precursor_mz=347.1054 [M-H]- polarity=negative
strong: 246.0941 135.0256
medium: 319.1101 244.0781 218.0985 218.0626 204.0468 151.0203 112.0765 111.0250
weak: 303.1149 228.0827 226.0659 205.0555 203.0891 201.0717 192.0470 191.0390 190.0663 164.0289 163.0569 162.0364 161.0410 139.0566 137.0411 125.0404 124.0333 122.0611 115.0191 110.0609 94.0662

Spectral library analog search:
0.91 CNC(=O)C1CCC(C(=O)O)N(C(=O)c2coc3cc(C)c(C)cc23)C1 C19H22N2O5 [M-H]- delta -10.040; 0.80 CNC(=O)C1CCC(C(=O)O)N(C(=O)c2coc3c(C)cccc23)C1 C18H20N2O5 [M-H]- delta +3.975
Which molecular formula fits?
C17H17FN2O5
Elemental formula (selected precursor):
C17H16FN2O5-
Count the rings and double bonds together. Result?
10
Which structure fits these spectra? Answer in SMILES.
CNC(=O)C1CCC(C(=O)O)N(C(=O)c2coc3ccc(F)cc23)C1
MS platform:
Bruker timsTOF Pro 2
Collision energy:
40 eV
CCS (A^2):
179.2
